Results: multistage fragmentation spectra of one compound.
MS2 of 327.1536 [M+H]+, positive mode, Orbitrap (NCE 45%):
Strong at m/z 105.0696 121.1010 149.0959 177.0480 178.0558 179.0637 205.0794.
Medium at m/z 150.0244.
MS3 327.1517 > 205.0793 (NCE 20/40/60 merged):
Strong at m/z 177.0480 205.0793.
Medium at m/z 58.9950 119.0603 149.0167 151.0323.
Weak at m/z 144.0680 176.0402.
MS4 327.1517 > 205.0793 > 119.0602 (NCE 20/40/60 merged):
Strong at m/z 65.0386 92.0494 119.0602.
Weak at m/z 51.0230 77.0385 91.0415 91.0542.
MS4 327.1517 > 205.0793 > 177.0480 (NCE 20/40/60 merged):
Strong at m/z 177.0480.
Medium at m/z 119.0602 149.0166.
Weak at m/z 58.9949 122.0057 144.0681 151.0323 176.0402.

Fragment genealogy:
C19H23N2OS+ -(C8H10O)-> C11H13N2S+ -(C4H6S)-> C7H7N2+
C19H23N2OS+ -(C8H10O)-> C11H13N2S+ -(C2H4)-> C9H9N2S+
Formula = C19H22N2OS
Smiles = CCn1c(SCCOc2ccc(C)c(C)c2)nc2ccccc21
